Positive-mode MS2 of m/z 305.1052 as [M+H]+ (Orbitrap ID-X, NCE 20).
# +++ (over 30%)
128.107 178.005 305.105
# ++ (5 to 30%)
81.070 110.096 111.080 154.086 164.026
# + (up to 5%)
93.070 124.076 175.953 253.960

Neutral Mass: 304.0979
Precursor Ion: C16H18ClN2O2+
Fragments: 178.005 C9H5ClNO+, 154.086 C8H12NO2+, 128.107 C7H14NO+, 110.096 C7H12N+, 81.070 C6H9+
Formula: C16H17ClN2O2
Rdbe: 9
Groups: amide, benzene ring, indole, aryl chloride
Smiles: O=C(c1cc2ccc(Cl)cc2[nH]1)N1CC(C2CCOC2)C1
